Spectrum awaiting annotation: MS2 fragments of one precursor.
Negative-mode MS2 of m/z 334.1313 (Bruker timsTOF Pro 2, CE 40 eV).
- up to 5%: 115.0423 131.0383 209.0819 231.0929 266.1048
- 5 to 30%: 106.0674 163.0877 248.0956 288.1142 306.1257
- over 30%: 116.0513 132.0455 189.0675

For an [M-H]- ion, the uncharged species has mass 334.1313 + 1.0073 = 335.1386 Da.
Against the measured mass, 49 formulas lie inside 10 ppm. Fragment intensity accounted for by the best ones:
C10H19ClFN9O +0.2 ppm, 100%
C9H19FN9O2P +0.7 ppm, 100%
C18H17N5O2 +1.0 ppm, 100%
C13H20F3N5S -1.7 ppm, 98%
C15H18FN5O3 -2.4 ppm, 100%
Tie-break: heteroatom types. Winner C18H17N5O2 (+1.0 ppm, RDBE 13); runner-up C15H18FN5O3 needs more element kinds.
Fragments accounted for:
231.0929 C16H11N2-, loss of C2H5N3O2
189.0675 C10H9N2O2-, loss of C8H7N3
163.0877 C9H11N2O-, loss of C9H5N3O
132.0455 C8H6NO-, loss of C10H10N4O
116.0513 C8H6N-, loss of C10H10N4O2
115.0423 C8H5N-, loss of C10H11N4O2
106.0674 C7H8N-, loss of C11H8N4O2
Answer: N,3-dimethyl-4-[3-(1H-1,2,3-triazol-1-yl)benzamido]benzamide; C18H17N5O2; CNC(=O)c1ccc(NC(=O)c2cccc(-n3ccnn3)c2)c(C)c1
